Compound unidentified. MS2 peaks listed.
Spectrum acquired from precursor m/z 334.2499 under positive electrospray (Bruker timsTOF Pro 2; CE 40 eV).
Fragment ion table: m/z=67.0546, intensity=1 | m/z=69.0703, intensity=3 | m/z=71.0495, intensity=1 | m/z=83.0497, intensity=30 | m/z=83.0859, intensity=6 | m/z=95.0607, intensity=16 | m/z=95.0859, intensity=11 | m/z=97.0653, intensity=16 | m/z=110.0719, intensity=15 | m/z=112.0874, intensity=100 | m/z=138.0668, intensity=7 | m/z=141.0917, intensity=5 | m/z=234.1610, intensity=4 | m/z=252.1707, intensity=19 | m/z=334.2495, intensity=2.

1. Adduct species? [M+H]+
2. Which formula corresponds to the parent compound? C19H31N3O2
3. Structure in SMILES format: Cc1nn(C2CCCCC2)c(C)c1NC(=O)C(C)C1CCOCC1
